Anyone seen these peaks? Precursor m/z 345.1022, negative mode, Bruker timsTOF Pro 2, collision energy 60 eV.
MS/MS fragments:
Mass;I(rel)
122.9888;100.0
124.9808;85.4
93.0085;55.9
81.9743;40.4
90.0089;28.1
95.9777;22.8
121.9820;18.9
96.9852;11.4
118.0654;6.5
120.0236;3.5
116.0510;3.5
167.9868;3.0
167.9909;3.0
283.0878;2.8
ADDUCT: [M-H]-
FORMULA: C16H18N4O3S
SMILES: CCOC(=O)Nc1scnc1C(=O)NCC1(c2ccncc2)CC1
